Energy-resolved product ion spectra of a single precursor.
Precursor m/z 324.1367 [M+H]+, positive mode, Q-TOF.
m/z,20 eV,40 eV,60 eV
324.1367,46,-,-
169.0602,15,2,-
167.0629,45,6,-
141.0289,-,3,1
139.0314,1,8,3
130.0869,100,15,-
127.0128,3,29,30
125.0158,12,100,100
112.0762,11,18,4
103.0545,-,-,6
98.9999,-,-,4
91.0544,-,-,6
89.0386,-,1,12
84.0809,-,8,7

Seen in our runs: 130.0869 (C6H12NO2+) tops the low-energy scan, 125.0158 (C7H6Cl+) tops the high-energy scan.
FORMULA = C17H22ClNO3
SMILES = CC(C)C(C(=O)N1CCC(C(=O)O)CC1)c1cccc(Cl)c1
